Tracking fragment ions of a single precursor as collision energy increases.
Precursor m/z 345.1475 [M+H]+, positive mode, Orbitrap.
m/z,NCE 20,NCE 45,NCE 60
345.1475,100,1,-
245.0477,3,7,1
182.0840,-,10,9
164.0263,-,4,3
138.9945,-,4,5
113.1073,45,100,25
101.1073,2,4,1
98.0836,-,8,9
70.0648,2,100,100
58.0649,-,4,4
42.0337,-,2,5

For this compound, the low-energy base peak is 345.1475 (C18H22ClN4O+) and the high-energy base peak is 70.0648 (C4H8N+).
FRAGMENTS	113.1073 C6H13N2+; 70.0648 C4H8N+
FORMULA	C18H21ClN4O
SMILES	CN1CCN(CC(C#N)Cc2cc(-c3ccccc3Cl)on2)CC1
